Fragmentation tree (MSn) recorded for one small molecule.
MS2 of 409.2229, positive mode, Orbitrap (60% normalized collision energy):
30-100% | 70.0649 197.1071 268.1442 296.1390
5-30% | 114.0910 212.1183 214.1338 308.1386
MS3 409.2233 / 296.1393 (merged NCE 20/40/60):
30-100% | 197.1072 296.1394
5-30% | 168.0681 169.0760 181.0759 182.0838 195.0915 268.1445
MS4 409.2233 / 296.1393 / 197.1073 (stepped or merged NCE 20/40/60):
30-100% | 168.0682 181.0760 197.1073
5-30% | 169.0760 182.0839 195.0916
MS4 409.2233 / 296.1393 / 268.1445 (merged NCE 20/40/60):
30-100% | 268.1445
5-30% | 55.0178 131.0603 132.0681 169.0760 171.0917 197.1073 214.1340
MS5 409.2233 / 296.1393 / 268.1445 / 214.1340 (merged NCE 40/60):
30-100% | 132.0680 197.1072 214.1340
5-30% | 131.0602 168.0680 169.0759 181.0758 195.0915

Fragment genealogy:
C23H29N4O3+, minus C6H11NO gives C17H18N3O2+, minus C4H5NO2 gives C13H13N2+
C23H29N4O3+, minus C6H11NO gives C17H18N3O2+, minus CO gives C16H18N3O+, minus C3H2O gives C13H16N3+
Q: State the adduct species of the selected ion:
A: [M+H]+
Q: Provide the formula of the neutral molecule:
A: C23H28N4O3
Q: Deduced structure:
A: O=C(C1CC(=O)N(C2CCOCC2)C1)N1CCC(c2ccc3cccnc3n2)CC1
